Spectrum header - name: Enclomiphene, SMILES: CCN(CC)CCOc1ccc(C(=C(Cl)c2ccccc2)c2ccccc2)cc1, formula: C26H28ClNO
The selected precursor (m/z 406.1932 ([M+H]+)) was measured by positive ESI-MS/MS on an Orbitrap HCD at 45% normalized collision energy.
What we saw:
{"masses": [100.1119, 58.0650, 72.0806, 44.0494, 86.0962],
 "heights": [100, 31, 30, 11, 4],
 "annotation": ["C6H14N+", "C3H8N+", "C4H10N+", "C2H6N+", "C5H12N+"]}
